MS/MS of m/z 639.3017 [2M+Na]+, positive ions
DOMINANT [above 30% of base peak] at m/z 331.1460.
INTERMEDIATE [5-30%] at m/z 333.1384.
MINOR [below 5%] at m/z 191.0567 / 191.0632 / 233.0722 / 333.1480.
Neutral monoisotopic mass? 308.1558
Formula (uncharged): C16H24N2O2S
Note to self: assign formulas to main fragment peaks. 233.0722 C10H14N2NaOS+
In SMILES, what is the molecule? CC(NC(=O)CC1(O)CCCCC1)c1csc(C2CC2)n1
Proper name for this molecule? N-[1-(2-cyclopropyl-1,3-thiazol-4-yl)ethyl]-2-(1-hydroxycyclohexyl)acetamide
Which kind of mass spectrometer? Bruker timsTOF Pro 2
CE: 60 eV
Collision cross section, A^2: 250.6
